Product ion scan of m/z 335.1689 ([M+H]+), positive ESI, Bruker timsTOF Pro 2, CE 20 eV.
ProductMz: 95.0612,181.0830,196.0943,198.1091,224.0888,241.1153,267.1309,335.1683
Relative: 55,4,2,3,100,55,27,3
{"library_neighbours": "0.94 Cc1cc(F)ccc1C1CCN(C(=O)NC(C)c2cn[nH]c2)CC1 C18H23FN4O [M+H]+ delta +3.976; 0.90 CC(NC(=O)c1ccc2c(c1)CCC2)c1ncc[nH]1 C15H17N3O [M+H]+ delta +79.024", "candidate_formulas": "C15H25F2N2O2P (-1.6 ppm), C9H22ClF3N8 (+2.4 ppm), C17H20F2N4O (+3.3 ppm), C16H22N4O4 (-7.4 ppm), C14H26F4O2S (+8.0 ppm); 36 CHNOPSFCl formulas within 10 ppm", "formula": "C17H20F2N4O", "fragments": "267.1309 C14H17F2N2O+; 241.1153 C12H15F2N2O+; 224.0888 C12H12F2NO+", "rdbe": "9", "smiles": "CC(NC(=O)N1CCC(c2ccc(F)c(F)c2)CC1)c1cn[nH]c1"}
